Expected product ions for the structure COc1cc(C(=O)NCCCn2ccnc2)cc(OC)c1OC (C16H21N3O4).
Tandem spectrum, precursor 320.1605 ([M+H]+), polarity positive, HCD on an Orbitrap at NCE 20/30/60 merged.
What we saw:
mz 252.1230 | I 999
mz 195.0652 | I 790
mz 320.1603 | I 98
mz 152.0467 | I 59
mz 139.0752 | I 46
mz 167.0703 | I 44
mz 124.0518 | I 24
mz 185.0808 | I 22
